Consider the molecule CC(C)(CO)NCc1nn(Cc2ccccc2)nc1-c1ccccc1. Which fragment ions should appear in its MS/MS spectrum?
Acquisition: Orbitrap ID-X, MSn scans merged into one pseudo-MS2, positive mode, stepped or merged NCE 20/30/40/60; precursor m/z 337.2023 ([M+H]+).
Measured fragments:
high, over 30%	91.0540 248.1182 65.0384
mid, 5 to 30%	337.2019 220.1120 192.0932
low, up to 5%	191.0854 51.0229
